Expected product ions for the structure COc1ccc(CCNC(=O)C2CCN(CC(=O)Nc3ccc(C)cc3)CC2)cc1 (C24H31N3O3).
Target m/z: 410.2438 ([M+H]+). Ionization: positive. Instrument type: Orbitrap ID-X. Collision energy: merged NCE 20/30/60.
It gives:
94.0647 21
96.0803 539
98.0960 53
105.0694 26
106.0647 23
108.0803 25
120.0803 31
124.0753 331
126.0909 326
135.0800 426
231.1493 49
232.1332 32
259.1442 631
275.1757 796
410.2434 999
